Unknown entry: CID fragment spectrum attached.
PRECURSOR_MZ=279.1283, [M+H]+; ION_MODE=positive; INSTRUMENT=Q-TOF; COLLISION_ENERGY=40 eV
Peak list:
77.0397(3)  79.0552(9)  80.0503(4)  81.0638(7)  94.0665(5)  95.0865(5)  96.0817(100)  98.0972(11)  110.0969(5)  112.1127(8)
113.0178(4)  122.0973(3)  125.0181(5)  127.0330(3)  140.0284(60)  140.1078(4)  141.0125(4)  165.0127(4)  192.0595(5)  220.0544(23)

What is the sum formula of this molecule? C13H18N4OS. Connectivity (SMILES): C1(Cc2nc(-c3ncc(C)s3)no2)CCCNCC1.
